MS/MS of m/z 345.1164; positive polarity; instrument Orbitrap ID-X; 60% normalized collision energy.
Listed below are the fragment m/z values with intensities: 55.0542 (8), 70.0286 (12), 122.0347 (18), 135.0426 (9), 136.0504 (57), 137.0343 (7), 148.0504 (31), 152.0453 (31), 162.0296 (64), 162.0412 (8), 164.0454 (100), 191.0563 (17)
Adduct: [M+H]+
Formula: C14H15F3N4O3
Precursor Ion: C14H16F3N4O3+
Fragments: 191.0563 C8H7N4O2+, 164.0454 C7H6N3O2+, 162.0296 C7H4N3O2+, 136.0504 C6H6N3O+, 70.0286 C3H4NO+
Groups: amide, pyridine, morpholine, imidazole, trifluoromethyl
Smiles: CC1(C)CN(C(=O)c2cnc3[nH]c(=O)[nH]c3c2)CC(C(F)(F)F)O1
